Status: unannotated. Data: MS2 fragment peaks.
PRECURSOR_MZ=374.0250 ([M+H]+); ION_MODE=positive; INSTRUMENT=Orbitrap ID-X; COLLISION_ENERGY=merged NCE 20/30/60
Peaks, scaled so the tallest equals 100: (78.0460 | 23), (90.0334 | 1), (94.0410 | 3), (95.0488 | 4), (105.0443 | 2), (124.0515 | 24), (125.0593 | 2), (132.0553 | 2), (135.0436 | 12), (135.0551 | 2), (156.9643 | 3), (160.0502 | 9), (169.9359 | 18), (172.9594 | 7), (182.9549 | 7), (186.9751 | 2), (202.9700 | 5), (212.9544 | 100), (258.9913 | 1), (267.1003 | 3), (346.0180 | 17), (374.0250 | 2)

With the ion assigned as [M+H]+, the free molecule has mass 374.0250 - 1.0073 = 373.0177.
The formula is C15H12BrN5O2 (+0.8 ppm, RDBE 12).
Fragment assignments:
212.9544 C8H6BrO2+, loss of C7H7N5
172.9594 C6H6BrO+, loss of C9H7N5O
135.0436 C8H7O2+, loss of C7H6BrN5; methylenedioxybenzyl or methoxybenzoyl
78.0460 C6H6+, loss of C9H7BrN5O2
Solution: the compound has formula C15H12BrN5O2 and SMILES COc1ccc(Br)c(C(=O)Nc2cccc(-c3nn[nH]n3)c2)c1.
